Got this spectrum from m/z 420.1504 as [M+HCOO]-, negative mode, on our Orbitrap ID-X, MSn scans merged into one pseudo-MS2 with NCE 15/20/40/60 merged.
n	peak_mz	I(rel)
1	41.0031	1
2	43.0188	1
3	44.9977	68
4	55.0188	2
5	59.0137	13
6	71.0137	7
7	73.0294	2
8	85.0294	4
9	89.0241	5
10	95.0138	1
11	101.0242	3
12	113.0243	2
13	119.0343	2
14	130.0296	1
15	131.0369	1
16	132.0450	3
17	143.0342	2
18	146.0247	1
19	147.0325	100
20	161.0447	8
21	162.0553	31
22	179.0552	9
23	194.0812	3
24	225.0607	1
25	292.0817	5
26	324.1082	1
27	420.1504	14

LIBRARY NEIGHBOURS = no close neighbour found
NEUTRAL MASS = 375.1529
FORMULA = C16H25NO9
FRAGMENTS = 179.0552 C6H11O6-; 162.0553 C9H8NO2-; 147.0325 C8H5NO2-; 59.0137 C2H3O2-; 44.9977 CHO2-
DIAGNOSTIC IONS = 59.0137 = acetate or sugar cross-ring ion
NP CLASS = Amino acids and Peptides > Amino acid glycosides
SMILES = COC1CC(OC2OC(CO)C(O)C(O)C2O)C(=CC#N)C(O)C1OC
NAME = Simmondsin
MAIN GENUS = Simmondsia
